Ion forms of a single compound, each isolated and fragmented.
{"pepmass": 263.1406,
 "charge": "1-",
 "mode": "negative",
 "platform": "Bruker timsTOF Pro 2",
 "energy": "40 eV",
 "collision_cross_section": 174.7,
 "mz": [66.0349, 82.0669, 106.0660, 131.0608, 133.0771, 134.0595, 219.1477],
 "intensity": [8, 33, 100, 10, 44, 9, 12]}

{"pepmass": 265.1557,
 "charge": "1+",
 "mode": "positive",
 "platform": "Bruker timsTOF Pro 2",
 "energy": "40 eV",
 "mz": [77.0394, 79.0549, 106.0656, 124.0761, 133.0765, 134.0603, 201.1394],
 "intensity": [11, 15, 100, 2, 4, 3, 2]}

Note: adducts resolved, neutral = 264.1479 from 263.1406 as [M-H]-, 264.1484 from 265.1557 as [M+H]+.
{"formula": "C14H20N2O3", "fragments": "from the [M-H]- precursor, 134.0595 C8H8NO-, 133.0771 C8H9N2-, 131.0608 C8H7N2-, 106.0660 C7H8N-, 82.0669 C5H8N-", "smiles": "Cc1cc(C)nc(C(=O)NC(CC(C)C)C(=O)O)c1", "name": "(2S)-2-[(4,6-dimethylpyridin-2-yl)formamido]-4-methylpentanoic acid"}
